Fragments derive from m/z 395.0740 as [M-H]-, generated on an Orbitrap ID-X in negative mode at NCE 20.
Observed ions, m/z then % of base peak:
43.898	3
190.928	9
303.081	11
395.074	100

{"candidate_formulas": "C17H20N2O5S2 (-0.2 ppm), C10H26ClN4O4PS2 (-2.2 ppm), C23H10F2N4O (-2.5 ppm), C11H26Cl2N4O3S2 (-2.7 ppm), C14H21FN2O6S2 (-3.1 ppm); 110 CHNOPSFCl formulas within 5 ppm", "formula": "C17H20N2O5S2", "fragments": "303.081 C15H15N2O3S-", "smiles": "CCOc1ccc(S(=O)(=O)Nc2cccc(N3CCCS3(=O)=O)c2)cc1"}
